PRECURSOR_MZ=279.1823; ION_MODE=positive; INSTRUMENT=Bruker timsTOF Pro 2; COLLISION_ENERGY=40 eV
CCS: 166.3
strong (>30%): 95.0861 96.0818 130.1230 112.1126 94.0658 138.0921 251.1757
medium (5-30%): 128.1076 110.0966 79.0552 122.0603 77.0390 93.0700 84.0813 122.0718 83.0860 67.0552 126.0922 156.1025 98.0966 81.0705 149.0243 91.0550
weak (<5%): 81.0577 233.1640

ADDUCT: [M+H]+
FORMULA: C14H22N4O2
SMILES: CC1CCCN(C(=O)C2CCc3[nH]nnc3C2)C1CO
